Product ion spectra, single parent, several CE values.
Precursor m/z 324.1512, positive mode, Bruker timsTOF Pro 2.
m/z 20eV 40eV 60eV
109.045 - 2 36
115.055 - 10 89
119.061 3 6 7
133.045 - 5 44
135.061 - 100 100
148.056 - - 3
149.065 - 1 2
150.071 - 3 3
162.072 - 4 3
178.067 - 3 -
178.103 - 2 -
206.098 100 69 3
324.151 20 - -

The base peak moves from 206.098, C12H13FNO+, at the lowest energy to 135.061, C9H8F+, at the highest.
{"adduct": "[M+H]+", "formula": "C19H18FN3O", "smiles": "O=C(NCCn1cnc2ccccc21)C1(c2ccc(F)cc2)CC1"}
